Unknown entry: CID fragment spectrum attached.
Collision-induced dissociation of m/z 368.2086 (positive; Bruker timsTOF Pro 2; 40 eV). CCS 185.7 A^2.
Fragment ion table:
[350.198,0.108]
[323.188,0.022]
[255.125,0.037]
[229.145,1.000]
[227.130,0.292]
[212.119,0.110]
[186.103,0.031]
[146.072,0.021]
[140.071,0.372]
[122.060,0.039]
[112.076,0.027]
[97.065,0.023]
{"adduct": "[M+H]+", "formula": "C20H25N5O2", "smiles": "O=C1CCC(CCC(=O)N2CCC(c3nc(-c4ccccc4)n[nH]3)CC2)N1"}
